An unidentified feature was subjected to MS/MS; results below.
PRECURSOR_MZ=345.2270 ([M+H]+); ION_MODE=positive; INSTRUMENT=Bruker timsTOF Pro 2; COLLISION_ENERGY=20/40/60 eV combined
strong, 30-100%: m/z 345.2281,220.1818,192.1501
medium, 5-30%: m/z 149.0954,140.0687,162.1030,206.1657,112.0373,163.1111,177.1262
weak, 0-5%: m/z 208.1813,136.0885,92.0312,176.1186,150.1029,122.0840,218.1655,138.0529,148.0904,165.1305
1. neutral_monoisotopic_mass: 344.2188
2. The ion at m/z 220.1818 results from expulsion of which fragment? C4H6F3N
3. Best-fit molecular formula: C17H27F3N4
4. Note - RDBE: 5
5. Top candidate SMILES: c1(C)nc(N2CCCN(CC(F)(F)F)CC2)nc(C)c1CC(C)C
6. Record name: 1-[4,6-dimethyl-5-(2-methylpropyl)pyrimidin-2-yl]-4-(2,2,2-trifluoroethyl)-1,4-diazepane
